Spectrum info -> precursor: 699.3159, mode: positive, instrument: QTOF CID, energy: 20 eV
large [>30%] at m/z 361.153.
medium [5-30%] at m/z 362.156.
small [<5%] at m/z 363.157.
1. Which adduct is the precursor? [2M+Na]+
2. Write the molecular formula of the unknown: C20H22N2O3
3. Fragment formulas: 361.153 C20H22N2NaO3+
